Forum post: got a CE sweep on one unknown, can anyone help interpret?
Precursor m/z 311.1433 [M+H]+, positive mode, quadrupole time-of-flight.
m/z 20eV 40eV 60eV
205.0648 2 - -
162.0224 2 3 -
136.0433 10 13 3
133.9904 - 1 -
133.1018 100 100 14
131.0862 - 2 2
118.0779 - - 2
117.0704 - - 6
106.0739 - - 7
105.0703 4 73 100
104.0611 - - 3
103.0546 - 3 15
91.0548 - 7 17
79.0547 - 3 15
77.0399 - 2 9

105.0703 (C8H9+) becomes the base peak at high energy, while 133.1018 (C10H13+) holds that role at low energy.
{"fragments": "136.0433 C4H10NO2S+, 133.1018 C10H13+, 105.0703 C8H9+, 103.0546 C8H7+, 91.0548 C7H7+, 79.0547 C6H7+", "formula": "C15H22N2O3S", "smiles": "CCc1ccc(C(C)NC(=O)N2CCS(=O)(=O)CC2)cc1"}
